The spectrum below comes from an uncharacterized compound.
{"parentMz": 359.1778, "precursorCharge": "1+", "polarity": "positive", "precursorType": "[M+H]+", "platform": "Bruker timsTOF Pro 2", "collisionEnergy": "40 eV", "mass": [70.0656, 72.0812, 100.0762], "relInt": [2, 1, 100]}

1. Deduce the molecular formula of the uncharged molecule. C20H23FN2O3
2. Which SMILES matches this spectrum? Cc1cc(OCc2cccc(F)c2)ccc1NC(=O)C1COCCN1C
